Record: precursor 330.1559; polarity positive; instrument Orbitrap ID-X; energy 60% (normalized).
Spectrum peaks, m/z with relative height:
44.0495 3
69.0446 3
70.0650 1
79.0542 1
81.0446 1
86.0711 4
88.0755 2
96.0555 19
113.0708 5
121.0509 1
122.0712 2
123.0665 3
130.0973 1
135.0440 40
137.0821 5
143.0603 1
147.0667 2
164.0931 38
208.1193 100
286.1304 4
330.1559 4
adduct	[M+H]+
formula	C16H19N5O3
smiles	Nc1nc(N2CCOCC2)nc(N)c1Cc1ccc2c(c1)OCO2
